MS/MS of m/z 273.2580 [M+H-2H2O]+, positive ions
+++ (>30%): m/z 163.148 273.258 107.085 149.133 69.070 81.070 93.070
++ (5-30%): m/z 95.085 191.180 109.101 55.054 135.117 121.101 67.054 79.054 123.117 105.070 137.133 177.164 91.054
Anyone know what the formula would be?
C20H36O2
Rings/DBs:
3
Biosynthetic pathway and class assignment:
Terpenoids; Diterpenoids
Detected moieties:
alcohol
Putative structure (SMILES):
CC1(C)CCCC2(C)C1CCC(C)(O)C2CCC(C)(O)C=C
Which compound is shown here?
Sclareol
Instrument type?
Orbitrap ID-X
CE:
merged NCE 20/30/60
